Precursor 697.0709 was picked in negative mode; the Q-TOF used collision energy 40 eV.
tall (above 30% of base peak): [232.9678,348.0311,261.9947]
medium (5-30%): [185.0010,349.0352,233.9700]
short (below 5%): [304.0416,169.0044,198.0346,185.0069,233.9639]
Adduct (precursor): [2M-H]-
Q: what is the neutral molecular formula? C13H16ClNO6S
Major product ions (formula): 348.0311 C13H15ClNO6S-, 304.0416 C12H15ClNO4S-, 261.9947 C9H9ClNO4S-
Rings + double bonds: 6
Connectivity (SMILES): CCC(C(=O)O)N(C)S(=O)(=O)c1ccc(C(=O)OC)c(Cl)c1
